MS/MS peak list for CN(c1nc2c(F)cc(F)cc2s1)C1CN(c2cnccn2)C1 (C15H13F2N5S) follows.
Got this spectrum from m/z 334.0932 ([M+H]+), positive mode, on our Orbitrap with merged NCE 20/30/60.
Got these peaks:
80.049  4; 81.045  4 = C4H5N2+; 107.060  21 = C6H7N2+; 133.063  4 = C7H7N3+; 134.071  100 = C7H8N3+; 201.029  5 = C8H7F2N2S+; 239.045  5 = C11H9F2N2S+; 334.093  23 = C15H14F2N5S+
